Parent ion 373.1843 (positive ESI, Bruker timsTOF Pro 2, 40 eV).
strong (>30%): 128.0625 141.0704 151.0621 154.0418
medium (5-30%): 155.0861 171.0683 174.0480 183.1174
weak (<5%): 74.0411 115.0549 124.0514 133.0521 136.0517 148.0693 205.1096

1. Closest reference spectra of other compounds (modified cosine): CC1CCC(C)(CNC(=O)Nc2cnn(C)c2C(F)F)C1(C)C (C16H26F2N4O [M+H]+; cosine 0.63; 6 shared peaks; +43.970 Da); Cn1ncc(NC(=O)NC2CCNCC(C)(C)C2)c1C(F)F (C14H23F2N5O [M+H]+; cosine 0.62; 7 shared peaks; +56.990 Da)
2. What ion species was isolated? [M+H]+
3. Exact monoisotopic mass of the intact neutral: 372.1762
4. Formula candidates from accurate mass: C19H29FO4S (-0.1 ppm), C14H30ClFN4O2S (+2.2 ppm), C20H22F2N4O (+2.3 ppm), C13H19F3N10 (+6.4 ppm), C16H33ClO5S (+8.9 ppm); 74 CHNOPSFCl formulas within 10 ppm
5. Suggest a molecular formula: C20H22F2N4O
6. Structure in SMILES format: Cn1ncc(NC(=O)NCC(C)(C)c2ccc3ccccc3c2)c1C(F)F
